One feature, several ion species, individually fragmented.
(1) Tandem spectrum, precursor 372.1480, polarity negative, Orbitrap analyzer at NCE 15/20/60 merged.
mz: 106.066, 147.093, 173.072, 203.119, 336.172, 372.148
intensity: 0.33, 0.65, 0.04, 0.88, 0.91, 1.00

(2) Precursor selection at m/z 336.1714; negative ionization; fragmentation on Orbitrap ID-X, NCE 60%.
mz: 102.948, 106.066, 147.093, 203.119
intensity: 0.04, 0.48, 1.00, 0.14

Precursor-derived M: 337.1786 from 372.1480 as [M+Cl]-; 337.1787 from 336.1714 as [M-H]-.
formula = C20H23N3O2
fragments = from the [M-H]- precursor, 203.119 C12H15N2O-; 147.093 C9H11N2-; 106.066 C7H8N-
smiles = CCC(=O)N1CCCc2ccc(NC(=O)Nc3cccc(C)c3)cc21
